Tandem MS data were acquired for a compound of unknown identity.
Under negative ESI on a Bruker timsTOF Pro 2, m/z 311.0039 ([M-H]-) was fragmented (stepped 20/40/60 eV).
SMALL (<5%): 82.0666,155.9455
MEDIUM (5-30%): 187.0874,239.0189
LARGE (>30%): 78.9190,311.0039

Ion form [M-H]-; neutral M computed as 311.0039 + 1.0073 = 312.0112.
Elemental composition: C12H13BrN2O3, +0.7 ppm, RDBE 7.
Fragment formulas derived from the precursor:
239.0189 C10H12BrN2-, loss of C2O3
187.0874 C11H11N2O-, loss of CHBrO2
155.9455 C5H3BrN-, loss of C7H9NO3
78.9190 Br-, loss of C12H12N2O3; bromide
Substructure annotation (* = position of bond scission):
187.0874 *c1ccc(C(=O)N2CCCCC2*)nc1
155.9455 *c1ccc(Br)cn1
Structure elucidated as c1(C(=O)N2CCCCC2C(=O)O)ccc(Br)cn1; its formula is C12H13BrN2O3.
